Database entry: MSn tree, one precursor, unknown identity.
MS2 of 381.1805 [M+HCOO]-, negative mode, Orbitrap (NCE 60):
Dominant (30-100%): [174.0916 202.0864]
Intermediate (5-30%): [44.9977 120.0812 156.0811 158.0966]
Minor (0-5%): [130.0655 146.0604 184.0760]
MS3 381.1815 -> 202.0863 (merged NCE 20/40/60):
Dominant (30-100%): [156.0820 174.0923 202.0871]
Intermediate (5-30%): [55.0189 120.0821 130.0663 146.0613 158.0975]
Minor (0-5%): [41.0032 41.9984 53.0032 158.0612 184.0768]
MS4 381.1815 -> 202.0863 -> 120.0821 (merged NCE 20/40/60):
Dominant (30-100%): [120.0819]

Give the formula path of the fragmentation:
C22H25N2O4- -(C10H13NO2)-> C12H12NO2- -(C4H2O2)-> C8H10N-
{"formula": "C21H24N2O2", "smiles": "Cc1ccc(NC(=O)C2CC(=O)N(c3ccc(C)cc3C)C2)c(C)c1"}
